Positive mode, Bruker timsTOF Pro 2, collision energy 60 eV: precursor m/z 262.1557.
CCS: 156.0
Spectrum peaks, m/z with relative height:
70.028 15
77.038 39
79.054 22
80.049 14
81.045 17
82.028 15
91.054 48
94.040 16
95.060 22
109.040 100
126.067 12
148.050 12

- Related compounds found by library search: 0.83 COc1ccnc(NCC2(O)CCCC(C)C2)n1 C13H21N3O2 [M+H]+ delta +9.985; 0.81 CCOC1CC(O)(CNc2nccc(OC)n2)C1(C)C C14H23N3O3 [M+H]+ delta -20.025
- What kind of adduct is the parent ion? [M+H-H2O]+
- Formula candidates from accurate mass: C14H21N3O3 (+2.5 ppm), C13H26ClNO3 (-4.1 ppm), C9H22ClN7O (+5.6 ppm); 11 CHNOPSFCl formulas within 10 ppm
- What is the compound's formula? C14H21N3O3
- Formula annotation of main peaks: 109.040 C5H5N2O+; 91.054 C7H7+; 81.045 C4H5N2+; 79.054 C6H7+; 77.038 C6H5+
- Give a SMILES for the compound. COc1ccnc(NCC2(C3(O)CCOCC3)CC2)n1
